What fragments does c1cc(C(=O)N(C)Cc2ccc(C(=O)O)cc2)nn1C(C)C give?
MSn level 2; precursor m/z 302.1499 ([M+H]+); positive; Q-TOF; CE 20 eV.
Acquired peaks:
137.072	100	C7H9N2O+
135.045	92	C8H7O2+
302.151	49	C16H20N3O3+
245.129	48
148.076	24	C9H10NO+
271.109	23	C15H15N2O3+
203.083	14
229.062	14	C12H9N2O3+
